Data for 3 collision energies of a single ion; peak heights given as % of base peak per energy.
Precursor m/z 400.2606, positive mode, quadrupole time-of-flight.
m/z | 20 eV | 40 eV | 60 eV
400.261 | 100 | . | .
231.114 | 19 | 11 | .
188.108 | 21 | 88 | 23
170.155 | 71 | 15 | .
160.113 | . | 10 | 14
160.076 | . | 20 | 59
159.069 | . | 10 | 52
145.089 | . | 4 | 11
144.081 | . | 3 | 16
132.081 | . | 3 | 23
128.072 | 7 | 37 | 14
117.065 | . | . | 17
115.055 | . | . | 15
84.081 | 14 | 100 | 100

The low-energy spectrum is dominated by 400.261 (C23H34N3O3+), the high-energy spectrum by 84.081 (C5H10N+).
1. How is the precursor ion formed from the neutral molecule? [M+H]+
2. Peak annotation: 231.114 C13H15N2O2+, 188.108 C12H14NO+, 170.155 C10H20NO+, 160.113 C11H14N+, 160.076 C10H10NO+, 159.069 C10H9NO+, 145.089 C10H11N+, 144.081 C10H10N+
3. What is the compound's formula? C23H33N3O3
4. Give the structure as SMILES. CCOc1cccc2[nH]cc(CCNC(=O)N3CCC(OC4CCCC4)CC3)c12
